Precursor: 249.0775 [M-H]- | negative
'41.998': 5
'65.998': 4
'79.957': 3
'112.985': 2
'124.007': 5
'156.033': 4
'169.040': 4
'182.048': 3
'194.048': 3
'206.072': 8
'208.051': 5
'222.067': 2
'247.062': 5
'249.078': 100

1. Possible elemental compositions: C14H18S2 (-0.9 ppm), C13H14O5 (+2.6 ppm), C14H10N4O (-2.7 ppm), C8H15ClF4N2 (-4.8 ppm); 9 CHNOPSFCl formulas within 5 ppm
2. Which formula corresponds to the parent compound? C14H10N4O
3. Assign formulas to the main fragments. 208.051 C12H6N3O-; 206.072 C13H8N3-; 41.998 CNO-
4. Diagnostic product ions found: 41.998 = cyanate
5. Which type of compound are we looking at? Organoheterocyclic compounds > Pyridines and derivatives > Bipyridines and oligopyridines
6. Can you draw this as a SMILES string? c1c(-c2cc(C#N)c(=O)[nH]c2C)ccc2nccn12
7. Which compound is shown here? Olprinone
8. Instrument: Orbitrap ID-X
9. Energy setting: merged NCE 20/45/60
